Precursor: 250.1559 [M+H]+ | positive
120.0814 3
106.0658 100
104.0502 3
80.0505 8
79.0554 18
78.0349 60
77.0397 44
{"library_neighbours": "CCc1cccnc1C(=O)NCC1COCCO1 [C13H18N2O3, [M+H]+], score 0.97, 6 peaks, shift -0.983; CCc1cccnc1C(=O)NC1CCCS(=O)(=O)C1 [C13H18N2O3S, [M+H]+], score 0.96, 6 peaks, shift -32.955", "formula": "C13H19N3O2", "fragments": "106.0658 C7H8N+; 78.0349 C5H4N+; 77.0397 C6H5+", "smiles": "CCc1cccnc1C(=O)NCC1CNCCO1", "instrument": "Bruker timsTOF Pro 2", "collision_energy": "60 eV", "ccs": "159.9"}
